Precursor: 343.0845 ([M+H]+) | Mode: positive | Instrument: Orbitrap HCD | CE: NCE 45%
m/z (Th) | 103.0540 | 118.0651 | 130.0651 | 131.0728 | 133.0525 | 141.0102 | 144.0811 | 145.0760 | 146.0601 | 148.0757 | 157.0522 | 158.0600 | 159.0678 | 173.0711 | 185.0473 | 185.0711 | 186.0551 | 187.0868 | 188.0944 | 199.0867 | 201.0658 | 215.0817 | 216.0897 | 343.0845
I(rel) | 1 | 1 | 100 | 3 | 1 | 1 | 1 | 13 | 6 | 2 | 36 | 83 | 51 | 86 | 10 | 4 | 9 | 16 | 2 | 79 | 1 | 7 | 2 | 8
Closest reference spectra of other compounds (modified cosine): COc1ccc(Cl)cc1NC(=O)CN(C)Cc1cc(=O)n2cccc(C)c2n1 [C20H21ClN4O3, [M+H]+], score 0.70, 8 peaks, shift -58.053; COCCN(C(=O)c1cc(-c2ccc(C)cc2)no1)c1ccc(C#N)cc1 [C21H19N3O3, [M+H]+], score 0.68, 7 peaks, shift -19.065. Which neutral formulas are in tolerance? C18H15ClN2O3 (+0.3 ppm), C11H20ClF4O3P (-0.7 ppm), C10H16ClF5N2O3 (+0.8 ppm), C13H18ClF3N2OS (-2.4 ppm), C10H13F3N4O6 (-4.4 ppm); 50 CHNOPSFCl formulas within 5 ppm. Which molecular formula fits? C18H15ClN2O3. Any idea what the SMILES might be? O=C(COc1ccc(Cl)cc1)NCc1cccnc1-c1ccco1.
